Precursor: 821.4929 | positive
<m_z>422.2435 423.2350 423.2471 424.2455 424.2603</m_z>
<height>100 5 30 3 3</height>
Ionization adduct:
[2M+Na]+
MolecularFormula:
C23H33N3O3
Instrument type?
Bruker timsTOF Pro 2
CE:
stepped 20/40/60 eV
CCS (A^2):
284.9
